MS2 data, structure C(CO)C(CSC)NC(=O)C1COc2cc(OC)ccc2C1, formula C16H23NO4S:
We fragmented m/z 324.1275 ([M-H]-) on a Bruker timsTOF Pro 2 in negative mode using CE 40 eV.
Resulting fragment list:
[133.030, 22.5] [C8H5O2-]
[148.053, 61.1] [C9H8O2-]
[162.029, 4.1]
[163.076, 100.0] [C10H11O2-]
[176.070, 11.0] [C10H10NO2-]
[177.055, 8.8] [C10H9O3-]
[206.081, 2.1] [C11H12NO3-]
